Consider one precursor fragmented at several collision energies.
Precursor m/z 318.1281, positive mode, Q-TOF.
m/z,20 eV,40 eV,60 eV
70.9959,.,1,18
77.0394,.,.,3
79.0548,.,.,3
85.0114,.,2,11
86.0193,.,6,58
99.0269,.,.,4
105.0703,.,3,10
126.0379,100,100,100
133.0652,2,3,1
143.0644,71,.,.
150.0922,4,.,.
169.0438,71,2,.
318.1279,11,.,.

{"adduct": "[M+H]+", "fragments": "169.0438 C7H9N2OS+; 143.0644 C6H11N2S+; 126.0379 C6H8NS+; 105.0703 C8H9+", "formula": "C16H19N3O2S", "smiles": "Cc1nc(CNC(=O)NC2COc3ccccc3C2)sc1C"}
